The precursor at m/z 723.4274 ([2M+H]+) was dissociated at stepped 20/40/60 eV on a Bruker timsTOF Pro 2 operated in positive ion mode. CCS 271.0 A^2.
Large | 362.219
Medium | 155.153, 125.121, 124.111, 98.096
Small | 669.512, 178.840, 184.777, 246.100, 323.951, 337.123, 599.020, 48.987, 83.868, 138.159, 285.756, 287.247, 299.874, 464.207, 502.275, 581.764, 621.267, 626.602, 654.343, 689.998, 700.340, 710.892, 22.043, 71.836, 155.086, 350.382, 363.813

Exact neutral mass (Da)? 361.2114. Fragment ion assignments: 362.219 C18H28N5O3+; 98.096 C6H12N+. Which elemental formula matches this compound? C18H27N5O3. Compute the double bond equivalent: 8. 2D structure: C1N(C(=O)NCc2cc(C)nc(N3CCCC3)n2)CCCC1(C)C(=O)O. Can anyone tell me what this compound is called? 3-methyl-1-({[6-methyl-2-(pyrrolidin-1-yl)pyrimidin-4-yl]methyl}carbamoyl)piperidine-3-carboxylic acid.
